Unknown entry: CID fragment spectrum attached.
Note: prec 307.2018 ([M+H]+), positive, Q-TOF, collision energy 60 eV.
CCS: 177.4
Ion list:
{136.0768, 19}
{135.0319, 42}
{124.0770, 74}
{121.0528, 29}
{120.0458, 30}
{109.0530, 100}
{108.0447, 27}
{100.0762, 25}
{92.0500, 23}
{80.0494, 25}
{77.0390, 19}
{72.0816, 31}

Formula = C17H26N2O3
Rdbe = 6
Smiles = COc1ccccc1NC(=O)CNC1CC(C)(C)OC1(C)C
